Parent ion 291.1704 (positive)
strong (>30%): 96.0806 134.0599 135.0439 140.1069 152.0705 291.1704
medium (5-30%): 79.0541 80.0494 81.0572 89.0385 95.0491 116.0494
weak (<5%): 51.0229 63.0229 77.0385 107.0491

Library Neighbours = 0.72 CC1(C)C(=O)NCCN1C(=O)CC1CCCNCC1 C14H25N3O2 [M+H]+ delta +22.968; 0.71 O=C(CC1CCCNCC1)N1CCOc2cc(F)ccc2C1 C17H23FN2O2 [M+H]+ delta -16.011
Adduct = [M+H]+
Formula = C16H22N2O3
Smiles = O=C(CCC1CCCNC1)NCc1ccccc1C(=O)O
Instrument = Orbitrap ID-X, MSn scans merged into one pseudo-MS2
Collision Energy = merged NCE 20/30/40/60
